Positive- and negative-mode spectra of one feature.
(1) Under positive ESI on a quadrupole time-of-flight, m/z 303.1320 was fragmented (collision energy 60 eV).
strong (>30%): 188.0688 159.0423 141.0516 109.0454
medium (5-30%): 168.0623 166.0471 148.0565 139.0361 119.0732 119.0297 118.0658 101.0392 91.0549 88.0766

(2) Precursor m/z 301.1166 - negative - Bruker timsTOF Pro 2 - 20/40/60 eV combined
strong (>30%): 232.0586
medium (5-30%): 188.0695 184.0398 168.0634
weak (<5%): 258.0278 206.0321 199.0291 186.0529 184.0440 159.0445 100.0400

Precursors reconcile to 302.1247 from 303.1320 as [M+H]+; 302.1239 from 301.1166 as [M-H]-.
{"formula": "C14H17F3N2O2", "fragments": "from the [M-H]- precursor, 188.0695 C9H9F3N-, 186.0529 C9H7F3N-, 168.0634 C9H8F2N-", "smiles": "Cc1ccc(C(F)(F)F)cc1NCC(=O)N1CCOCC1"}
